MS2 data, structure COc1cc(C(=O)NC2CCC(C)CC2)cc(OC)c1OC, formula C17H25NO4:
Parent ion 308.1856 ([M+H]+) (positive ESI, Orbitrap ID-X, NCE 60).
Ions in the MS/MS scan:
m/z:
55.054,69.069,97.101,109.064,123.044,138.067,139.039,139.075,154.062,169.086,195.065
Relative intensity:
52,4,4,4,4,32,15,5,100,21,4
ann:
C4H7+,C5H9+,C7H13+,C7H9O+,C7H7O2+,C8H10O2+,-,C8H11O2+,C8H10O3+,C9H13O3+,C10H11O4+
